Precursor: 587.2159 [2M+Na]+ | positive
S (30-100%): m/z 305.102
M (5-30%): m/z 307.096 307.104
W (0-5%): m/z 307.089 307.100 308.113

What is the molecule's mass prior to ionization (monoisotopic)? 282.1135. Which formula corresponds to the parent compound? C14H19ClN2O2. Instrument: Bruker timsTOF Pro 2. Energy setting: 20/40/60 eV combined. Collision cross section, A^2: 227.0.
